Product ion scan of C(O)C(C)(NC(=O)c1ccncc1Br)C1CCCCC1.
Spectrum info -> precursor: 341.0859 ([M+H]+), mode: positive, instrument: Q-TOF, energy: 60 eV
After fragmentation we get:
78.034=25 (C5H4N+); 79.042=62 (C5H5N+); 94.053=7 (C5H6N2+); 155.945=6 (C5H3BrN+); 157.960=100 (C5H5BrN+); 172.971=13 (C5H6BrN2+); 200.966=28 (C6H6BrN2O+)
Ion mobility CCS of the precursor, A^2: 177.8
